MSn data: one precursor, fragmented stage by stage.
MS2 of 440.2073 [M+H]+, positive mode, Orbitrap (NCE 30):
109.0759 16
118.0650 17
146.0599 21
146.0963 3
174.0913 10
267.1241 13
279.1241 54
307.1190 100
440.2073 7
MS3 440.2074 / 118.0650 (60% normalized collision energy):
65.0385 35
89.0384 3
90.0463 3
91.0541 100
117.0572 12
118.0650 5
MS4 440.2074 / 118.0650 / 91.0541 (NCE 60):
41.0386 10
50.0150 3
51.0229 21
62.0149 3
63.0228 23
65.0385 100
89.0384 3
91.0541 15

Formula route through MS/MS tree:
C26H26N5O2+, minus C18H18N4O2 gives C8H8N+, minus CHN gives C7H7+
1. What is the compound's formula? C26H25N5O2
2. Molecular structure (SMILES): Cc1cc(C)n(-c2nc(-c3ccccc3)cc(=O)n2CC(=O)N2CCCc3ccccc32)n1
